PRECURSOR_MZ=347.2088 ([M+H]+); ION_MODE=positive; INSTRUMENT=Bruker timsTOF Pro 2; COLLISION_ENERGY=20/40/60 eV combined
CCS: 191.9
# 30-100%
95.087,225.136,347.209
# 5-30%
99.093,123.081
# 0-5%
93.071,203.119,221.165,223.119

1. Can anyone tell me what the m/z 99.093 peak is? C5H11N2+
2. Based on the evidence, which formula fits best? C18H26N4O3
3. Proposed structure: C1(C(=O)N2CCN(CC(=O)Nc3cc(C)on3)CC2)CC2CCC1C2
